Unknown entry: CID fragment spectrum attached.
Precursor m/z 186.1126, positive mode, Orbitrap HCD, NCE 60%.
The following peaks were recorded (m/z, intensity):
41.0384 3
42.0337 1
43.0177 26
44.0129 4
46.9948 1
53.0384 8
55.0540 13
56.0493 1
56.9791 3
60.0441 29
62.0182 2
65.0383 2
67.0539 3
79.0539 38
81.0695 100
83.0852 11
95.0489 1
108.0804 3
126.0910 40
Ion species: [M+H]+. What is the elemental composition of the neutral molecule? C9H15NO3. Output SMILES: CC(=O)NC1CCC(C(=O)O)CC1.
